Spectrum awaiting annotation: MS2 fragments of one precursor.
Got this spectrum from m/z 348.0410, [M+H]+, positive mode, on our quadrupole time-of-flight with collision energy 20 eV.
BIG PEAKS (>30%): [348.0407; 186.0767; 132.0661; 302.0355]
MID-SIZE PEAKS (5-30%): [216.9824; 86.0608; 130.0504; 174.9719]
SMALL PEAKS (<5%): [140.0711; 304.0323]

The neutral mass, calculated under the [M+H]+ assumption, is 348.0410 - 1.0073 = 347.0337 Da.
108 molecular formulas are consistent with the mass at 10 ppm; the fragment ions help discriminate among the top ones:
C10H10FN5O6S +0.4 ppm, 80%
C7H14ClF4N3O4S +2.2 ppm, 86%
C14H15Cl2NO5 +2.9 ppm, 90%
C13H15ClNO6P +3.4 ppm, 90%
Result: C14H15Cl2NO5 (+2.9 ppm, RDBE 7). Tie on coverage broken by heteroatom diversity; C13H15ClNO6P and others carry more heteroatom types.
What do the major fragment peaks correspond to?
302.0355 C13H14Cl2NO3+, loss of formic acid (or H2O + CO) (CH2O2)
216.9824 C9H7Cl2O2+, loss of C5H9NO3
186.0767 C8H12NO4+, loss of C6H4Cl2O
174.9719 C7H5Cl2O+, loss of C7H11NO4
132.0661 C5H10NO3+, loss of C9H6Cl2O2
130.0504 C5H8NO3+, loss of C9H8Cl2O2
86.0608 C4H8NO+, loss of C10H8Cl2O4
Assign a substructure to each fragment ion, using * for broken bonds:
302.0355 *C1CN(C(=O)CCOc2cccc(Cl)c2Cl)CCO1
216.9824 *C(=O)CCOc1cccc(Cl)c1Cl
186.0767 *CCC(=O)N1CCOC(C(=O)O)C1
174.9719 *COc1cccc(Cl)c1Cl
Structure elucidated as C1CN(C(=O)CCOc2cccc(Cl)c2Cl)CC(C(=O)O)O1; its formula is C14H15Cl2NO5.
